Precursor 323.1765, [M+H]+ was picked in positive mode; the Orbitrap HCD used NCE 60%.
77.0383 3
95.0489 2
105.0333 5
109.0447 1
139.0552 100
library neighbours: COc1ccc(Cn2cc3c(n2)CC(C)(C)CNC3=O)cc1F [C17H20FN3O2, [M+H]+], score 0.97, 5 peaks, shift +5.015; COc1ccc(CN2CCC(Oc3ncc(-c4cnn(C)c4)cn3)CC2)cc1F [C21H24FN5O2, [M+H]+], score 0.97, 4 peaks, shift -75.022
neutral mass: 322.1693
formula: C17H23FN2O3
fragments: 139.0552 C8H8FO+; 105.0333 C7H5O+; 77.0383 C6H5+
smiles: COc1ccc(CN2CCOC(C(=O)N3CCCC3)C2)cc1F
